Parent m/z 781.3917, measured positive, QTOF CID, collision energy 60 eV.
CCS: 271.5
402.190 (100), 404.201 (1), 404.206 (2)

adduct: [2M+Na]+
formula: C21H25N5O2
fragments: 402.190 C21H25N5NaO2+
